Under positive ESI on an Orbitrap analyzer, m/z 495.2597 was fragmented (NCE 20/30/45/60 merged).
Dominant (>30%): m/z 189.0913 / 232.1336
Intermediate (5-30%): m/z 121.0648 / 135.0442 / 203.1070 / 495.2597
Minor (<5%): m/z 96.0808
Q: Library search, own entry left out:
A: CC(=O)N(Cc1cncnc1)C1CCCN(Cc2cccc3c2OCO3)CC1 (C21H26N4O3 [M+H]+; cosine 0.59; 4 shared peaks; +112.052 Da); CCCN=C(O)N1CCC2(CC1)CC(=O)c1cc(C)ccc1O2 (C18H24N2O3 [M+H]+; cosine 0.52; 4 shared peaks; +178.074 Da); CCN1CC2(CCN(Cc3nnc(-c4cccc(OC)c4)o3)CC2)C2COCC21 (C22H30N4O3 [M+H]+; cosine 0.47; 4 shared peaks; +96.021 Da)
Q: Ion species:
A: [M+H]+
Q: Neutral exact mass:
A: 494.2529
Q: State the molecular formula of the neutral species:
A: C27H34N4O5
Q: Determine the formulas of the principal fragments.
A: 232.1336 C14H18NO2+; 203.1070 C13H15O2+; 189.0913 C12H13O2+; 135.0442 C8H7O2+; 121.0648 C8H9O+
Q: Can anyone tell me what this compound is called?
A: NVP-TNKS656
Q: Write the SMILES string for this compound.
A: COc1ccc(C(=O)C2CCN(CC(=O)N(Cc3nc4c(c(=O)[nH]3)COCC4)CC3CC3)CC2)cc1
